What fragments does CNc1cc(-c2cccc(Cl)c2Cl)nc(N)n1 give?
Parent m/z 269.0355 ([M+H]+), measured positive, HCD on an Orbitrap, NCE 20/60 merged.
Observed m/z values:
peak_list <- data.frame(x = c(269.0356, 81.0446, 56.0495, 171.9716, 227.0139, 252.0091, 209.9873, 82.0399),
  y = c(999, 358, 216, 203, 198, 134, 114, 112),
  assignment = c("C11H11Cl2N4+", NA, NA, NA, NA, "C11H8Cl2N3+", NA, NA))
